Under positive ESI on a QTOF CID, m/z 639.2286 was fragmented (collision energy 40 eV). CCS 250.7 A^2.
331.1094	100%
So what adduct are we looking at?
[2M+Na]+
What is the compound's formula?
C15H20N2O3S
